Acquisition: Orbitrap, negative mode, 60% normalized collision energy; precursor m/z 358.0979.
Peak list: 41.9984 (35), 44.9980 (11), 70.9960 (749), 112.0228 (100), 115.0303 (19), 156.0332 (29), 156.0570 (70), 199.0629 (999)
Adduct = [M+HCOO]-
Formula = C15H15N5OS
Groups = amide, benzene ring, thiazole
Smiles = Cc1nc(-c2cccc(NC(=O)c3sc(C)nc3C)c2)n[nH]1
